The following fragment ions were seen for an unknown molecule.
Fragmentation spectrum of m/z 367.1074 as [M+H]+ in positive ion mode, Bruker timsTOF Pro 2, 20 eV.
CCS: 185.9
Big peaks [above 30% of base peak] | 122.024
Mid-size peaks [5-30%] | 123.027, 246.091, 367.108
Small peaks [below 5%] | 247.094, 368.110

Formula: C15H18N4O5S
Smiles: Cc1noc(C)c1S(=O)(=O)N1CCN(C(=O)c2ccc(O)nc2)CC1
Name: 5-{4-[(3,5-dimethyl-1,2-oxazol-4-yl)sulfonyl]piperazine-1-carbonyl}pyridin-2-ol
